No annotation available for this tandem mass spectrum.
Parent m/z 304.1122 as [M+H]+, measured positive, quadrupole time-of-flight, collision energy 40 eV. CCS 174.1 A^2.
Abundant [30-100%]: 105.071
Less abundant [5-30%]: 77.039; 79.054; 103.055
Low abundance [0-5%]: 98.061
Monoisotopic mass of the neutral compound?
303.1041
Best-matching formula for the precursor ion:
C15H18N3O2S+
What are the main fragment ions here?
105.071 C8H9+, 103.055 C8H7+, 79.054 C6H7+, 77.039 C6H5+
Fragment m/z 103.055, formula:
C8H7+
From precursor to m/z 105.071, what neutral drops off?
C7H9N3O2S
Class-specific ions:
77.039 = phenyl
Suggest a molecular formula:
C15H17N3O2S
RDB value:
9
Key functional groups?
lactam; thioether; benzene ring
Compound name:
1-[(5-{[(3-methylphenyl)methyl]sulfanyl}-1,3,4-oxadiazol-2-yl)methyl]pyrrolidin-2-one
Suggested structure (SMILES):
Cc1cccc(CSc2nnc(CN3CCCC3=O)o2)c1
